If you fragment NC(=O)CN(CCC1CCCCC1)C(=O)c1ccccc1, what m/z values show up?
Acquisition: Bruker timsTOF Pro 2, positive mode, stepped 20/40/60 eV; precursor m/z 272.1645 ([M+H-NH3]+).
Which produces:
	77.039	44 (C6H5+)
	105.034	100 (C7H5O+)
	136.076	2 (C8H10NO+)
	148.076	19 (C9H10NO+)
	244.170	7 (C16H22NO+)
	272.165	4 (C17H22NO2+)
